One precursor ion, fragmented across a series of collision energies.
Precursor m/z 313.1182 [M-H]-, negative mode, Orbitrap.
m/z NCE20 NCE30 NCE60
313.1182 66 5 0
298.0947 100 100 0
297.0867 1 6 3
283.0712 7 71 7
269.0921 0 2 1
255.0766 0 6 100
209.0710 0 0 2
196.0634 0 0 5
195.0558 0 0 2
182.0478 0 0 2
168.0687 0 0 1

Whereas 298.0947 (C16H14N2O4-) is the most intense fragment under gentle conditions, 255.0766 (C14H11N2O3-) prevails under harsh ones.
So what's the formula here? C17H18N2O4. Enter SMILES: CCc1c(C(=O)OC)ncc2[nH]c3cc(OC)c(OC)cc3c12. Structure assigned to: DMCM.
